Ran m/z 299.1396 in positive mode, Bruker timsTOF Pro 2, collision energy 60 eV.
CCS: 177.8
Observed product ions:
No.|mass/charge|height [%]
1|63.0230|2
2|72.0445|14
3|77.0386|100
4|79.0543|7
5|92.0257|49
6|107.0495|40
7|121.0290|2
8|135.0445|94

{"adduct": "[M+H]+", "formula": "C17H18N2O3", "name": "N-[4-(dimethylcarbamoyl)phenyl]-4-methoxybenzamide", "smiles": "C(=O)(Nc1ccc(C(=O)N(C)C)cc1)c1ccc(OC)cc1"}
